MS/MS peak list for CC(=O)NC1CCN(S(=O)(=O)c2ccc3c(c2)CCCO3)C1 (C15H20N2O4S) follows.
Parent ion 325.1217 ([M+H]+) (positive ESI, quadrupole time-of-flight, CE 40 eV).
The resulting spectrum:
133.0656;100 [C9H9O+] 105.0702;59 [C8H9+] 197.0279;56 [C9H9O3S+] 149.0607;52 161.0717;28 149.0386;10 105.0342;9 [C7H5O+] 77.0393;9 [C6H5+] 103.0545;8 [C8H7+] 283.1107;5 [C13H19N2O3S+] 79.0547;5 [C6H7+] 70.0649;4 [C4H8N+] 181.0313;3 [C9H9O2S+] 151.0764;2
